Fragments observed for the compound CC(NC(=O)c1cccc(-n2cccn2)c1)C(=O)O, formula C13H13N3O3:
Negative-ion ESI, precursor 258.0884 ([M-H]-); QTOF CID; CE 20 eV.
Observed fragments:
143.062   999 = C9H7N2-
214.098   669 = C12H12N3O-
258.088   397 = C13H12N3O3-
187.088   63
116.051   29 = C8H6N-
Collision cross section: 166.0
